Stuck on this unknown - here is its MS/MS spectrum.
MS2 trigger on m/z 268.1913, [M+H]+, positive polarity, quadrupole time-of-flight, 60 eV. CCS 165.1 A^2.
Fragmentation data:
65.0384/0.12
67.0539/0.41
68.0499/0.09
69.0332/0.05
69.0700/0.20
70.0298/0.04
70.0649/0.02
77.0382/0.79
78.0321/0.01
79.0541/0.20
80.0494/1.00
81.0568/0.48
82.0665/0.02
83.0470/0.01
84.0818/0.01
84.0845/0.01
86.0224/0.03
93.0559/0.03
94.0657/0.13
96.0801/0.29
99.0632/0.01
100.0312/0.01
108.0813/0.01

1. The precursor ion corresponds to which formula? C15H26NO3+
2. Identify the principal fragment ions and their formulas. 96.0801 C6H10N+, 94.0657 C6H8N+, 81.0568 C5H7N+, 80.0494 C5H6N+, 79.0541 C6H7+, 77.0382 C6H5+, 69.0700 C5H9+, 67.0539 C5H7+
3. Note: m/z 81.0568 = C5H7N+
4. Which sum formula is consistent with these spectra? C15H25NO3
5. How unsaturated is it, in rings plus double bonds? 4
6. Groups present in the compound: amide, alcohol
7. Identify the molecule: 2-(cyclopentyloxy)-1-(3-cyclopropyl-3-hydroxyazetidin-1-yl)butan-1-one
8. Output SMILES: C1CCCC1OC(CC)C(=O)N1CC(O)(C2CC2)C1
